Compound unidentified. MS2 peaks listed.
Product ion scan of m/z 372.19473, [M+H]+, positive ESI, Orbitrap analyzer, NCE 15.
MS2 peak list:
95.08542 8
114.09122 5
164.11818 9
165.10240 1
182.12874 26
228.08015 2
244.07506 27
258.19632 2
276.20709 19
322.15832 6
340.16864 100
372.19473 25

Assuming [M+H]+, what neutral mass results? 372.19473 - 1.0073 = 371.1875 Da.
The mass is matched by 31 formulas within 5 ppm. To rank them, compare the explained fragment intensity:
C17H29N3O4S -1.1 ppm, 100%
C16H27FN5O2P -3.2 ppm, 100%
C15H23F2N7O2 -1.8 ppm, 88%
Parsimony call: C17H29N3O4S (-1.1 ppm, RDBE 5) beats C16H27FN5O2P, which covers the fragments equally but needs more heteroatom kinds.
Product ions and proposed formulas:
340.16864 C16H26N3O3S+, loss of methanol (CH4O)
322.15832 C16H24N3O2S+, loss of CH6O2
244.07506 C9H14N3O3S+, loss of C8H16O
182.12874 C9H16N3O+, loss of C8H14O3S
164.11818 C9H14N3+, loss of C8H16O4S
114.09122 C6H12NO+, loss of C11H18N2O3S
95.08542 C7H11+, loss of C10H19N3O4S
Conclusion: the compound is COC1(CS(=O)(=O)NC2CC(Cn3cccn3)CC2O)CCCCC1, formula C17H29N3O4S.
